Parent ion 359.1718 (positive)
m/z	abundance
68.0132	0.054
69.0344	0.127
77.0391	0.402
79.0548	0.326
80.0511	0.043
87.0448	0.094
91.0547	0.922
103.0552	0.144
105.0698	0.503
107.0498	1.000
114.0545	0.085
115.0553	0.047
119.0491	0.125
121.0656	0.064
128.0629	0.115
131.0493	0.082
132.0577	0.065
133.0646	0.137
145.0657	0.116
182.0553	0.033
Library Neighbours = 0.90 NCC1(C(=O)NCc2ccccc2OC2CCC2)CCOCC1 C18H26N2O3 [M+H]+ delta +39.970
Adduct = [M+H]+
Neutral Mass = 358.1641
Formula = C18H22N4O4
Fragments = 107.0498 C7H7O+; 105.0698 C8H9+; 91.0547 C7H7+; 79.0548 C6H7+; 77.0391 C6H5+
Rdbe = 10
Smiles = O=C(NCc1ccccc1OCC1CC1)c1cn(C2COCC2O)nn1
Instrument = Bruker timsTOF Pro 2
Collision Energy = 60 eV
Ccs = 269.7
